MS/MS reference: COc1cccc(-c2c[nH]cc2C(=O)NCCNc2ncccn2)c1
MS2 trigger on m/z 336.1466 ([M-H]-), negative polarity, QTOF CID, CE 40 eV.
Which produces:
>30%: 157.0535, 172.0774 [C11H10NO-]
5-30%: 129.0583 [C9H7N-]
<5%: 137.0823 [C6H9N4-], 182.0486, 211.0882 [C13H11N2O-], 213.0658 [C12H9N2O2-]
Collision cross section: 186.0
